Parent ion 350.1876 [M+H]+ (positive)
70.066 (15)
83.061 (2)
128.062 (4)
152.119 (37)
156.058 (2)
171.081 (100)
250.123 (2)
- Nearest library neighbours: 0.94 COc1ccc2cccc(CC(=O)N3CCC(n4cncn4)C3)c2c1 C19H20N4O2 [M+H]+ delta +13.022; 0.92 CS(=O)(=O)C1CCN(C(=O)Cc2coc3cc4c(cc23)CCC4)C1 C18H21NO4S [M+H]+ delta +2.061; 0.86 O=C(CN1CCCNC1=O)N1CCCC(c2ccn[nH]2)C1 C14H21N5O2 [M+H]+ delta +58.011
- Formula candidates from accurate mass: C15H29Cl2N5 (+0.9 ppm), C21H23N3O2 (+3.7 ppm), C15H28ClN3O4 (+10.0 ppm); 38 CHNOPSFCl formulas within 10 ppm
- Give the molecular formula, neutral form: C21H23N3O2
- Elemental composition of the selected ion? C21H24N3O2+
- What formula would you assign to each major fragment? 171.081 C12H11O+, 152.119 C8H14N3+, 70.066 C4H8N+
- Which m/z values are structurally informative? 70.066 = pyrrolinium (proline/pyrrolidine immonium)
- Inferred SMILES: COc1ccc2cccc(CC(=O)N3CCC(n4cc(C)cn4)C3)c2c1
- Instrument: Bruker timsTOF Pro 2
- Energy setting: 40 eV
- Collision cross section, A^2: 178.9
